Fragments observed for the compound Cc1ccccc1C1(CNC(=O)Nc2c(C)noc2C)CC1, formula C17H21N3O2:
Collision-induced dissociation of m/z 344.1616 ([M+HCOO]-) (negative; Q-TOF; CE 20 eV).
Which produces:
- high: 257.1292 [C15H17N2O2-],298.1557 [C17H20N3O2-]
- mid: 111.0561 [C5H7N2O-]
- low: 242.1057 [C14H14N2O2-],283.1320
Collision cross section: 185.1
